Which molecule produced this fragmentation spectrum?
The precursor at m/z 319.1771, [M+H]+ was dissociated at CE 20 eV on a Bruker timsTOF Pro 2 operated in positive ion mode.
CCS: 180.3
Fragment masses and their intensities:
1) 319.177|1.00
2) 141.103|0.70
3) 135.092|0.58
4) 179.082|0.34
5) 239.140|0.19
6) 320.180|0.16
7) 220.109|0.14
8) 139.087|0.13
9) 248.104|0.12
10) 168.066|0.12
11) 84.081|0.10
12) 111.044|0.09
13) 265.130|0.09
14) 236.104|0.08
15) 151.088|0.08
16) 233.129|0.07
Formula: C16H22N4O3
Smiles: O=C1CN(C(=O)C2CCCOC2c2cn[nH]c2)CN1CC1CC1
